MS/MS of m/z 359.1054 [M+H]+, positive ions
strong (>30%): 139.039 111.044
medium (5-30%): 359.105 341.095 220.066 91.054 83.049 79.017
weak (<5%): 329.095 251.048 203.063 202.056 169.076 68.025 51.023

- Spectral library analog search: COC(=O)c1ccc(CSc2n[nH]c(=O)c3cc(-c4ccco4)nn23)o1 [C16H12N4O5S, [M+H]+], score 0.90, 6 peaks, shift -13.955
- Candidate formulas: C19H11FN6O (+0.8 ppm), C18H18N2O4S (-1.7 ppm), C13H21F2O7P (-3.3 ppm), C7H19F4N6O2PS (+4.8 ppm); 63 CHNOPSFCl formulas within 5 ppm
- Write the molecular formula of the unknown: C18H18N2O4S
- Report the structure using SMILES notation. COC(=O)c1ccc(CSc2ncc(CO)n2Cc2ccccc2)o1
- Instrument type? Orbitrap ID-X
- CE: merged NCE 20/30/60
